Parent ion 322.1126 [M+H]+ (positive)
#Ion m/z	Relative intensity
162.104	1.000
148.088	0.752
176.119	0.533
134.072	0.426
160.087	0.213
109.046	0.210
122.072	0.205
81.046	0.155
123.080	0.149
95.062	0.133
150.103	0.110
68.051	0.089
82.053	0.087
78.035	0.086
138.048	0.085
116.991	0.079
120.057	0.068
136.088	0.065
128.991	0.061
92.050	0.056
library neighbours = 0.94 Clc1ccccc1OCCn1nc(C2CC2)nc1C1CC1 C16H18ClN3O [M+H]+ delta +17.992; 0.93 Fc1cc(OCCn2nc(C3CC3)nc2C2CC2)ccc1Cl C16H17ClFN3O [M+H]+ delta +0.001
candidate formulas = C8H19Cl2F2N7 (+1.9 ppm), C16H17ClFN3O (+2.8 ppm), C19H16ClN3 (+6.4 ppm), C19H13F2N3 (-7.6 ppm), C11H19F4NO3S (+9.8 ppm); 52 CHNOPSFCl formulas within 10 ppm
formula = C16H17ClFN3O
precursor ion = C16H18ClFN3O+
fragments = 160.087 C9H10N3+, 150.103 C8H12N3+, 128.991 C6H3ClF+, 116.991 C5H3ClF+, 109.046 C7H6F+
diagnostic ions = 109.046 = fluorobenzyl
smiles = C1CC1c1nc(C2CC2)n(CCOc2ccc(F)cc2Cl)n1
instrument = Bruker timsTOF Pro 2
collision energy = 60 eV
ccs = 172.6
